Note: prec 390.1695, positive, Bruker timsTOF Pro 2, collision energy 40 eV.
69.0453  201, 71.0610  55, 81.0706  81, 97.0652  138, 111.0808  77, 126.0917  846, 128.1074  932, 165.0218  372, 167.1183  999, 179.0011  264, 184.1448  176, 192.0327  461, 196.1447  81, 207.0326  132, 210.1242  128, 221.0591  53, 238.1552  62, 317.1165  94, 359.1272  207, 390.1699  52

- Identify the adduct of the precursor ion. [M+H]+
- What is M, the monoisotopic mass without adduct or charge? 389.1619
- Determine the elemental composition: C19H24ClN5O2
- Best-matching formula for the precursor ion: C19H25ClN5O2+
- Interpreted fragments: 167.1183 C9H15N2O+, 128.1074 C7H14NO+, 126.0917 C7H12NO+
- Rings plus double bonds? 10
- Annotation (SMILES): CN=C(NCCc1nc(-c2cccc(Cl)c2)no1)N1CCC2(CCOC2)C1
